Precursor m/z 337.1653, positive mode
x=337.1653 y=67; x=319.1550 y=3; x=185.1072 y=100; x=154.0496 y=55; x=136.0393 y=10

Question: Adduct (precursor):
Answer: [M+H]+
Question: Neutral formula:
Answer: C19H20N4O2
Question: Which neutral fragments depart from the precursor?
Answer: H2O (water) to 319.1550
Question: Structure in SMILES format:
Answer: Cn1cc(-c2ccc(CCNC(=O)c3cccn(C)c3=O)cc2)cn1
Question: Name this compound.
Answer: 1-methyl-N-{2-[4-(1-methyl-1H-pyrazol-4-yl)phenyl]ethyl}-2-oxo-1,2-dihydropyridine-3-carboxamide
Question: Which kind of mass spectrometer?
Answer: Orbitrap ID-X
Question: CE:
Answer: 20% (normalized)
